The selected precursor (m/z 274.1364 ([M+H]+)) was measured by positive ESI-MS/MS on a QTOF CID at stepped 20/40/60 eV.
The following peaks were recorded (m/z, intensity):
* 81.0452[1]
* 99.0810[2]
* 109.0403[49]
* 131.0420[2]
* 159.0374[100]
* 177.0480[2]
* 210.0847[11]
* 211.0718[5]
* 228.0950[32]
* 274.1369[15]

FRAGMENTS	228.0950 C10H12F2N3O+, 210.0847 C10H10F2N3+, 159.0374 C6H5F2N2O+
FORMULA	C12H17F2N3O2
RDBE	5
SMILES	CCOC1CC(NC(=O)c2cc(C)n(C(F)F)n2)C1
